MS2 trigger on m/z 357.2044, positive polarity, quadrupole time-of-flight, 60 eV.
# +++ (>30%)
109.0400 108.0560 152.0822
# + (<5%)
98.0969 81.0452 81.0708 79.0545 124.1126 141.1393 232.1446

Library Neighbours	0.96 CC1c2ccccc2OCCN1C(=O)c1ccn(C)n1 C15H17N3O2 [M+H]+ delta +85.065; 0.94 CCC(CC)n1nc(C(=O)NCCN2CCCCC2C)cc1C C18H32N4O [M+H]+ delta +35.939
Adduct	[M+H]+
Formula	C18H24N6O2
Fragments	152.0822 C7H10N3O+; 109.0400 C5H5N2O+; 108.0560 C5H6N3+; 98.0969 C6H12N+
Name	(4aR,8aR)-1,4-bis(4-methyl-1H-pyrazole-3-carbonyl)-decahydroquinoxaline
Smiles	Cc1cn[nH]c1C(=O)N1CCN(C(=O)c2[nH]ncc2C)C2CCCCC21
